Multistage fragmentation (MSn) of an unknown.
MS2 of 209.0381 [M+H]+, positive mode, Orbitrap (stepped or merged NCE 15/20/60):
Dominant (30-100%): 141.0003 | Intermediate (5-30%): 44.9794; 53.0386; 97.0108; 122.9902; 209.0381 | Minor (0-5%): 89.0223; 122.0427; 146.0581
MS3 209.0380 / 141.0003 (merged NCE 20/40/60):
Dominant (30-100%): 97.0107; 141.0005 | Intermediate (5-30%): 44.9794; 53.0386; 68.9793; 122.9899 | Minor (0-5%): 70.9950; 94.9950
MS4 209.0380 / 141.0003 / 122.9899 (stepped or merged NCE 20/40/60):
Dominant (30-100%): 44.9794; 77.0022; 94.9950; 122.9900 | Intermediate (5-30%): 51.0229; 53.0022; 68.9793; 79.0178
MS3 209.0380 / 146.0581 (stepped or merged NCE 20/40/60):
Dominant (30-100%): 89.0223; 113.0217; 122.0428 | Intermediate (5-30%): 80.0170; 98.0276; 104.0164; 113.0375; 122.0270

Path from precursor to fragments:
C9H9N2O2S+, minus C3H4N2 gives C6H5O2S+, minus H2O gives C6H3OS+
{"formula": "C9H8N2O2S", "class": "Thiophenes / Thiophene carboxylic acids and derivatives", "smiles": "O=C(O)c1cc(Cn2cccn2)cs1"}
